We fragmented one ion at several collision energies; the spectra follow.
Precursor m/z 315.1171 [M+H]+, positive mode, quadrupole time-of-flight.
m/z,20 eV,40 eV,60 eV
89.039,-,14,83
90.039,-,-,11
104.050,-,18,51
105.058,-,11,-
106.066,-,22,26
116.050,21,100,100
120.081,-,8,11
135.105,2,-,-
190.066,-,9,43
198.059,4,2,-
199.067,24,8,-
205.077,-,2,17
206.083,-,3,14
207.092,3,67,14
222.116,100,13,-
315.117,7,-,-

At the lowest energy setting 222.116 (C15H14N2+) is the base peak; at the highest, 116.050 (C8H6N+) is.
fragments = 222.116 C15H14N2+; 207.092 C14H11N2+; 206.083 C14H10N2+; 205.077 C14H9N2+; 199.067 C9H13NO2S+; 190.066 C14H8N+; 120.081 C8H10N+; 116.050 C8H6N+
formula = C17H18N2O2S
smiles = CCS(=O)(=O)c1ccccc1N(C)Cc1ccc(C#N)cc1
